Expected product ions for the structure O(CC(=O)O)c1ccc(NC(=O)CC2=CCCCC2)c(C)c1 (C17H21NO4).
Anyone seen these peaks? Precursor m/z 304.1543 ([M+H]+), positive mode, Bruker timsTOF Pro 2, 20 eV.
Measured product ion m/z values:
97.1016 (31, C7H13+), 136.0768 (2, C8H10NO+), 180.0665 (39, C9H10NO3+), 182.0828 (3, C9H12NO3+), 208.0611 (24, C10H10NO4+), 224.0923 (3, C11H14NO4+), 262.1447 (4, C15H20NO3+), 304.1549 (100, C17H22NO4+)
